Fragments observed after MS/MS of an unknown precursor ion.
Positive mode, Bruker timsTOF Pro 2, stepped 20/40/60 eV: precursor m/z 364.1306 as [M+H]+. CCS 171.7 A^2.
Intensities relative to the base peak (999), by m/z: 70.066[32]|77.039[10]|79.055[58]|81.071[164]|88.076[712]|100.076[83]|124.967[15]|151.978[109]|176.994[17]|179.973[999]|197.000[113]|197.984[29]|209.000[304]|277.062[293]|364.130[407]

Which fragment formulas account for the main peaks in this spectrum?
277.062 C11H12F3N2OS+; 209.000 C6H4F3N2OS+; 179.973 C5HF3NOS+; 88.076 C4H10NO+; 81.071 C6H9+
The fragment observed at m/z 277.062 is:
C11H12F3N2OS+
What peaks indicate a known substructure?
100.076 = methylene-morpholinium
What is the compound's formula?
C15H20F3N3O2S
Putative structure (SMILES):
CC1(N2CCOCC2)CCN(C(=O)c2ncsc2C(F)(F)F)CC1
